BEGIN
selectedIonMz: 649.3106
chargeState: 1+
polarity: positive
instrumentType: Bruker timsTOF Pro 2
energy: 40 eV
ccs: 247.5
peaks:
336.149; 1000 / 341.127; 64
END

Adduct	[2M+Na]+
Formula	C15H21F2N3O2
